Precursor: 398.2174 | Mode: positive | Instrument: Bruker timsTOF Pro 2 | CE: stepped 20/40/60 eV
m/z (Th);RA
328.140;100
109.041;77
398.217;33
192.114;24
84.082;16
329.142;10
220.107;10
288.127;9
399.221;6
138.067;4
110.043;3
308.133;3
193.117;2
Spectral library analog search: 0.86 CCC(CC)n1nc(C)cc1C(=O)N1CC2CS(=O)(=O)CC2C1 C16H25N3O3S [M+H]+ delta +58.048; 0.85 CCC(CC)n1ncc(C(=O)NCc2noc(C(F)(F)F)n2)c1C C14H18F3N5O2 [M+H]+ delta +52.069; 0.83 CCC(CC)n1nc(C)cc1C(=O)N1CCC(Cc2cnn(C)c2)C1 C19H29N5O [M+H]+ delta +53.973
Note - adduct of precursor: [M+H]+
Neutral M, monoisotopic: 397.2089
Candidate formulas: C17H32FNO8 (-2.7 ppm), C19H26F3N5O (+3.0 ppm), C15H33Cl2N7O (-5.6 ppm), C16H27N7O5 (+6.9 ppm); 54 CHNOPSFCl formulas within 10 ppm
Chemical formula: C19H26F3N5O
Which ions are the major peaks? 328.140 C14H17F3N5O+, 220.107 C9H13F3N3+, 192.114 C10H14N3O+, 109.041 C5H5N2O+, 84.082 C5H10N+
Structure, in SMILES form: CCC(CC)n1nc(C)cc1C(=O)N1CCCC(n2ccc(C(F)(F)F)n2)C1
